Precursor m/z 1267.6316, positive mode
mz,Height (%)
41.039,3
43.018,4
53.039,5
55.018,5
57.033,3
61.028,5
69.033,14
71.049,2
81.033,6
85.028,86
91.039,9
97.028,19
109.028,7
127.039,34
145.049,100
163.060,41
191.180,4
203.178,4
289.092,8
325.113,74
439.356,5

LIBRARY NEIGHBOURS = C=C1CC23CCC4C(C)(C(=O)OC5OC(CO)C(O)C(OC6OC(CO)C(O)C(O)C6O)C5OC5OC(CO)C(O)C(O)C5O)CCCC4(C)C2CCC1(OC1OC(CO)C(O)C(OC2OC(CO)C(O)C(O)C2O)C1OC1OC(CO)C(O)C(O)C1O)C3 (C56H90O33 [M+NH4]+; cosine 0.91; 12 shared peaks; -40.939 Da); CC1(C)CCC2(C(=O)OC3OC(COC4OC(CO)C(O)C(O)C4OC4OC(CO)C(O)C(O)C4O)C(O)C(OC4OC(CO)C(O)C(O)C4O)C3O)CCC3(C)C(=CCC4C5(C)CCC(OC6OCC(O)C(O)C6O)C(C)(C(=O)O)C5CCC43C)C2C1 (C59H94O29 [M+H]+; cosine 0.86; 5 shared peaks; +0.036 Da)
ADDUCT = [M+H]+
NEUTRAL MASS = 1266.6245
FORMULA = C60H98O28
CLASS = Lipids and lipid-like molecules > Prenol lipids
NP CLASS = Terpenoids > Triterpenoids > Oleanane triterpenoids
SMILES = CC1(C)CCC2(C(=O)OC3OC(CO)C(O)C(O)C3O)CCC3(C)C(=CCC4C5(C)CCC(OC6OC(CO)C(O)C(OC7OC(CO)C(O)C(OC8OC(CO)C(O)C(O)C8O)C7O)C6OC6OC(CO)C(O)C(O)C6O)C(C)(C)C5CCC43C)C2C1
NAME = Congmunoside X
INSTRUMENT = Orbitrap ID-X, MSn scans merged into one pseudo-MS2
COLLISION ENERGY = stepped or merged NCE 20/30/40/60
